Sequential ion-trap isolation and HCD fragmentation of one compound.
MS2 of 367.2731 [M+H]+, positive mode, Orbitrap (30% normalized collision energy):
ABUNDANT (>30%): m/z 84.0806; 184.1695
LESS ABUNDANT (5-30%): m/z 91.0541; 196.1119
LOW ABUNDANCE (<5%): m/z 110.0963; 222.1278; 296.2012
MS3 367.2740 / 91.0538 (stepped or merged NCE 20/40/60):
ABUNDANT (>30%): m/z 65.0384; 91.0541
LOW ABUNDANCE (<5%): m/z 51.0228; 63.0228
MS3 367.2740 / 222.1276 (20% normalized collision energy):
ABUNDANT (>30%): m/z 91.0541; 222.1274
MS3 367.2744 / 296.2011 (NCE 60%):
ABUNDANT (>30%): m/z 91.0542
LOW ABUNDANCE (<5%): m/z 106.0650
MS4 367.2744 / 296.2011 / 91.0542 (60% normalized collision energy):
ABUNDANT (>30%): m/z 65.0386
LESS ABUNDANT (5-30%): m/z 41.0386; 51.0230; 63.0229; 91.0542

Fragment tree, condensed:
C24H35N2O+, minus C17H28N2O gives C7H7+
C24H35N2O+, minus C8H19NO gives C16H16N+
C24H35N2O+, minus C4H9N gives C20H26NO+, minus C13H19NO gives C7H7+
Q: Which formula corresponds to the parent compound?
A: C24H34N2O
Q: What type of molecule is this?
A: Phenylmethylamines
Q: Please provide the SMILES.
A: CC(C)COCC(CN(Cc1ccccc1)c1ccccc1)N1CCCC1
Q: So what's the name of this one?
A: bepridil
